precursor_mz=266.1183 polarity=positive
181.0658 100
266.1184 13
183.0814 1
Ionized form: [M+H]+. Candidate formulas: C12H18F3NS (-0.7 ppm), C14H16FNO3 (-1.5 ppm), C17H15NO2 (+2.8 ppm); 17 CHNOPSFCl formulas within 10 ppm. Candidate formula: C17H15NO2. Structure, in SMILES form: C=CCNC(=O)C1c2ccccc2Oc2ccccc21. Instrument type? Bruker timsTOF Pro 2. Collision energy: 20 eV. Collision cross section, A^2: 157.3.
